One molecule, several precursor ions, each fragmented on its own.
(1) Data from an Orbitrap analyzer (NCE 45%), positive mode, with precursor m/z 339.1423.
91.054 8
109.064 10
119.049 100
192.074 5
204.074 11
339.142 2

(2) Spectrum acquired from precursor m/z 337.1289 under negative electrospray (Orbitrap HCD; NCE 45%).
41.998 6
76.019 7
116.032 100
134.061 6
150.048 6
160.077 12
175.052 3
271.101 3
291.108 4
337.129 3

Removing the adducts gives 338.1350 from 339.1423 as [M+H]+, 338.1362 from 337.1289 as [M-H]-.
FORMULA: C16H17F3N4O
FRAGMENTS: from the [M-H]- precursor, 291.108 C14H13F2N4O-, 271.101 C14H12FN4O-, 150.048 C7H5FN3-, 134.061 C8H8NO-, 41.998 CNO-
SMILES: c1ccc(C)cc1C(=O)NCc1nnc2n1CCC(C(F)(F)F)C2
